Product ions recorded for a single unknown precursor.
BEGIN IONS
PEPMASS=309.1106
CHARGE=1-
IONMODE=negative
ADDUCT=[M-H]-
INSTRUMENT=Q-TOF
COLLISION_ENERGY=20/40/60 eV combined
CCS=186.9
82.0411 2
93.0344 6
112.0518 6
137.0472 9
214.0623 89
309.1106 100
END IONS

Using [M-H]-, the arithmetic 309.1106 + 1.0073 gives 310.1179 Da for M.
Of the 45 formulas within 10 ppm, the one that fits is C15H14N6O2 (+0.2 ppm, RDBE 12).
Product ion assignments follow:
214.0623 C11H8N3O2-, loss of C4H5N3
137.0472 C5H5N4O-, loss of C10H8N2O
112.0518 C4H6N3O-, loss of C11H7N3O
93.0344 C6H5O-, loss of C9H8N6O
Everything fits N-[(3-methyl-1H-1,2,4-triazol-5-yl)methyl]-5-phenoxypyrazine-2-carboxamide, C15H14N6O2, SMILES O(c1ccccc1)c1cnc(C(=O)NCc2nc(C)n[nH]2)cn1.
